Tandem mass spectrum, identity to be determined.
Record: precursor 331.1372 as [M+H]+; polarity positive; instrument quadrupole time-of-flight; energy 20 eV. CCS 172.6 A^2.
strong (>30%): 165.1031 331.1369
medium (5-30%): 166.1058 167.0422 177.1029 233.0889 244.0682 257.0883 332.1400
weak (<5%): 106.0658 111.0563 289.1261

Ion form [M+H]+; neutral M computed as 331.1372 - 1.0073 = 330.1299.
For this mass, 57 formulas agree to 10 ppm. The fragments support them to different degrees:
C17H16F2N4O +2.1 ppm, 82%
C11H18N6O6 +3.5 ppm, 82%
C14H23ClN4OS +5.5 ppm, 77%
C13H23N4O2PS +6.0 ppm, 77%
Fragment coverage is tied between C17H16F2N4O and C11H18N6O6; the assignment is C17H16F2N4O (+2.1 ppm, RDBE 11).
Top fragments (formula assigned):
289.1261 C15H15F2N4+, loss of C2H2O
233.0889 C13H11F2N2+, loss of C4H6N2O
177.1029 C10H13N2O+, loss of C7H4F2N2
167.0422 C8H5F2N2+, loss of C9H12N2O
165.1031 C9H13N2O+, loss of C8H4F2N2
111.0563 C5H7N2O+, loss of C12H10F2N2
The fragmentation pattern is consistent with Cc1nnc(C2CC23CCN(c2c(F)cc(C#N)cc2F)CC3)o1, formula C17H16F2N4O.
